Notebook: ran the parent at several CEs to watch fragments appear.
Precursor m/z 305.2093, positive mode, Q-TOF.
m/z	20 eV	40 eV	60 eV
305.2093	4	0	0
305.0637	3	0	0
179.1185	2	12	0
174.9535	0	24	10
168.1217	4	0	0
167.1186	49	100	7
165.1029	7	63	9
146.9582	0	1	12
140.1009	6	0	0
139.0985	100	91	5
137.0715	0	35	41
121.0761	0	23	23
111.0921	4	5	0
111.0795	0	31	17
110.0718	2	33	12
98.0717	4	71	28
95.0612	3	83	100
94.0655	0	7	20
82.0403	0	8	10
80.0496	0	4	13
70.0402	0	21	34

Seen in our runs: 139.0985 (C6H11N4+) tops the low-energy scan, 95.0612 (C5H7N2+) tops the high-energy scan.
ADDUCT: [M+H]+
FRAGMENTS: 179.1185 C10H15N2O+; 167.1186 C9H15N2O+; 165.1029 C9H13N2O+; 139.0985 C6H11N4+; 137.0715 C7H9N2O+; 121.0761 C7H9N2+; 111.0795 C7H11O+; 110.0718 C5H8N3+
FORMULA: C15H24N6O
SMILES: CCn1nncc1CNCC1CCCOC1c1cnn(C)c1
